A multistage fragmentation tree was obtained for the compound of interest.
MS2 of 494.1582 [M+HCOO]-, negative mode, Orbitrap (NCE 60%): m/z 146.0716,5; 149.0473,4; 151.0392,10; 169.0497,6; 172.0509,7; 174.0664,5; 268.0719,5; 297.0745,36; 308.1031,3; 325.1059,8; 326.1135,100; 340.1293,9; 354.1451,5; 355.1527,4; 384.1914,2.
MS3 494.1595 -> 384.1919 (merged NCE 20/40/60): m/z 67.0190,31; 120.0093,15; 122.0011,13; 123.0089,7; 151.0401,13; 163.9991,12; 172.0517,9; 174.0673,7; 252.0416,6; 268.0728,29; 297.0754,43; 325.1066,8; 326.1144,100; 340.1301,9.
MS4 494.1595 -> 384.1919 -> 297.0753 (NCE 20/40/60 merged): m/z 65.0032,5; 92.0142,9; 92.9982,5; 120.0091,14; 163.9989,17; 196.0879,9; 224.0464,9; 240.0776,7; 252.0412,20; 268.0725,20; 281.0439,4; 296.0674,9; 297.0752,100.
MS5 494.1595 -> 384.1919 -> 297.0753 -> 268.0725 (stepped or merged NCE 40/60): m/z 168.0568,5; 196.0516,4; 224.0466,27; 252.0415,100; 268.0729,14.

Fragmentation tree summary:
C22H28N3O8S- -(CH2O4S)-> C21H26N3O4-
Which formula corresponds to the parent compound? C21H27N3O6S
Structural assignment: CCOc1cc(C(=O)Nc2ccc3c(c2)N(C)S(=O)(=O)N3C)cc(OCC)c1OCC
